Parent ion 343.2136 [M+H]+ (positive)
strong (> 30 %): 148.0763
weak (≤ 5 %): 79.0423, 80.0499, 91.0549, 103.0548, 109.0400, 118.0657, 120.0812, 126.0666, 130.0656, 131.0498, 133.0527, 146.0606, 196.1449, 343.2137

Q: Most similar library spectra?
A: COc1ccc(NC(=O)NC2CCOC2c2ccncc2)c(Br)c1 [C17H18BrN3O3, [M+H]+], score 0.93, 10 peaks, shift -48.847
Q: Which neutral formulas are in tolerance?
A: C16H27FN4O3 (-1.2 ppm), C19H26N4O2 (+2.2 ppm), C15H31FO7 (+2.8 ppm), C12H23FN10O (+6.7 ppm); 33 CHNOPSFCl formulas within 10 ppm
Q: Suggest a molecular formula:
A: C19H26N4O2
Q: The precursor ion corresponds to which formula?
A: C19H27N4O2+
Q: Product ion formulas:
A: 148.0763 C9H10NO+; 120.0812 C8H10N+; 109.0400 C5H5N2O+
Q: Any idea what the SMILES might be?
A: CCC(CC)n1ncc(C(=O)NC2CCOC2c2ccncc2)c1C
Q: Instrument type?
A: Bruker timsTOF Pro 2
Q: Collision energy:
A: 20/40/60 eV combined
Q: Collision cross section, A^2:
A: 195.4
